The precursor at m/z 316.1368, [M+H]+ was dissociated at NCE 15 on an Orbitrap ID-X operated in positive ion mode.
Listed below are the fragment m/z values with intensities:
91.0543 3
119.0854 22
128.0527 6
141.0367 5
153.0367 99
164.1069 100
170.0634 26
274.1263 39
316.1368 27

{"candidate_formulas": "C16H15F2N5 (-0.1 ppm), C18H21NO2S (+0.7 ppm), C13H24F3NS2 (-2.2 ppm), C9H22ClN5O5 (-4.5 ppm); 18 CHNOPSFCl formulas within 5 ppm", "formula": "C18H21NO2S", "fragments": "274.1263 C16H20NOS+, 170.0634 C8H12NOS+, 164.1069 C10H14NO+, 153.0367 C8H9OS+, 141.0367 C7H9OS+, 128.0527 C6H10NS+, 119.0854 C9H11+", "rdbe": "9", "smiles": "c1cc(C(C)=O)sc1CCNC(=O)C(CC)c1ccccc1"}
